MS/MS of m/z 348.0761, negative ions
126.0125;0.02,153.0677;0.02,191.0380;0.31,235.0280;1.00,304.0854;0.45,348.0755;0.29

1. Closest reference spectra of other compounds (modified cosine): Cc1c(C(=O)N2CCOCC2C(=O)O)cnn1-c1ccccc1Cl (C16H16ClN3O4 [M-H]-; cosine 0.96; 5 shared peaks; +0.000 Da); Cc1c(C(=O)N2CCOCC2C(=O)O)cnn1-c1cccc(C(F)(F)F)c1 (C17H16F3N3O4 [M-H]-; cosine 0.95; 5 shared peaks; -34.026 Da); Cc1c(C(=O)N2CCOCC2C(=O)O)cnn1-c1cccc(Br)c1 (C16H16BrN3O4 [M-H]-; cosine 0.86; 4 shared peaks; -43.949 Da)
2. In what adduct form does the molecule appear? [M-H]-
3. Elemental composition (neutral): C16H16ClN3O4
4. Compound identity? 4-[1-(3-chlorophenyl)-5-methyl-1H-pyrazole-4-carbonyl]morpholine-3-carboxylic acid
5. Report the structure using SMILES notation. Cc1c(C(=O)N2CCOCC2C(=O)O)cnn1-c1cccc(Cl)c1
6. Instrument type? Bruker timsTOF Pro 2
7. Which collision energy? 20 eV
8. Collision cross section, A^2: 187.6
